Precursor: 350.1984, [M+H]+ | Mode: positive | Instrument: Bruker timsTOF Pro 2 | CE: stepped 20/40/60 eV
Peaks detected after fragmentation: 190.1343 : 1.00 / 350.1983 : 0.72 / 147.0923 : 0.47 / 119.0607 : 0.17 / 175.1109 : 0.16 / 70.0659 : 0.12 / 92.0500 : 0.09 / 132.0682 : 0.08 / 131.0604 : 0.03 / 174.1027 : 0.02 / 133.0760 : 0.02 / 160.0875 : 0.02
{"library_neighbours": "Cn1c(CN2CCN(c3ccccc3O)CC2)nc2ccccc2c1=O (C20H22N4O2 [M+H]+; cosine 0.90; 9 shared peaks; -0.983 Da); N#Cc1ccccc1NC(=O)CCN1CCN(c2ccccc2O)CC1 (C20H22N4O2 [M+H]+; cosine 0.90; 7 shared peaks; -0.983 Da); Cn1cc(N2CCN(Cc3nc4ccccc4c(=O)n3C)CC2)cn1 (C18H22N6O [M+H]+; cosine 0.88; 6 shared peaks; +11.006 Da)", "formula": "C20H23N5O", "fragments": "190.1343 C11H16N3+, 147.0923 C9H11N2+, 119.0607 C7H7N2+, 92.0500 C6H6N+, 70.0659 C4H8N+", "smiles": "Cc1ccncc1N1CCN(Cc2nc3ccccc3c(=O)n2C)CC1", "name": "3-methyl-2-{[4-(4-methylpyridin-3-yl)piperazin-1-yl]methyl}-3,4-dihydroquinazolin-4-one"}
